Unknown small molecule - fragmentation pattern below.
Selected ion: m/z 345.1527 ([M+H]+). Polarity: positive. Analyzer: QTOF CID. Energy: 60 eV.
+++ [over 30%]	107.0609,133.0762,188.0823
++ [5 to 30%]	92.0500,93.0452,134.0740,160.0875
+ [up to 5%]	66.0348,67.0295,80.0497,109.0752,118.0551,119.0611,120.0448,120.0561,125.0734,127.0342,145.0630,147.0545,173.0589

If [M+H]+ is correct, the neutral compound is 345.1527 - 1.0073 = 344.1454 Da.
66 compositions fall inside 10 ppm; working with C18H18F2N4O (+1.6 ppm; RDBE 11).
Working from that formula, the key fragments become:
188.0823 C10H10N3O+, loss of C8H9F2N
173.0589 C9H7N3O+, loss of C9H12F2N
160.0875 C9H10N3+, loss of C9H9F2NO
Each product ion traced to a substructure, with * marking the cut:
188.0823 *C(=O)c1c(C)nn2c(C)cc(C)nc12
160.0875 *c1c(C)nn2c(C)cc(C)nc12
The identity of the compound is C(=O)(c1c(C)nn2c(C)cc(C)nc12)N(C)Cc1ccc(F)c(F)c1, formula C18H18F2N4O.
